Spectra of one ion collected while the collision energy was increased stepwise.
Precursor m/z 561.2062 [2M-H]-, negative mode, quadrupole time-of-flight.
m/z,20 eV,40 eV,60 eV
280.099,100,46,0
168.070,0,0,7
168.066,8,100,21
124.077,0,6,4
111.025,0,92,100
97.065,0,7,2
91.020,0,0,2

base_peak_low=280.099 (C14H15FNO4-); base_peak_high=111.025 (C6H4FO-)
Formula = C14H16FNO4
Smiles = CC(CNC(=O)C1CC1C(=O)O)Oc1ccccc1F
Name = 2-{[2-(2-fluorophenoxy)propyl]carbamoyl}cyclopropane-1-carboxylic acid
